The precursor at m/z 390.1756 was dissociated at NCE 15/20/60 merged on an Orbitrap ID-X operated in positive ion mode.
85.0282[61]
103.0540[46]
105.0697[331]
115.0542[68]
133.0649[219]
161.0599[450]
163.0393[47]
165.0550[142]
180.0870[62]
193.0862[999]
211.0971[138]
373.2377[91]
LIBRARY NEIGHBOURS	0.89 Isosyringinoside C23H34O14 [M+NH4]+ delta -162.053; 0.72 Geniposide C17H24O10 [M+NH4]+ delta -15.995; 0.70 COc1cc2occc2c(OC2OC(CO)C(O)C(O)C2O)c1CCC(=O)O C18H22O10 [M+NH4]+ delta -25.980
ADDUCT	[M+NH4]+
NEUTRAL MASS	372.1420
FORMULA	C17H24O9
PRECURSOR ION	C17H28NO9+
NP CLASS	Terpenoids; Monoterpenoids
GROUPS	alcohol; methoxy; glycoside; benzene ring
SMILES	COc1cc(C=CCO)cc(OC)c1OC1OC(CO)C(O)C(O)C1O
NAME	Syringin
REPORTED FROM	Eleutherococcus senticosus, Viscum album, Magnolia obovata, Magnolia sieboldii, among others
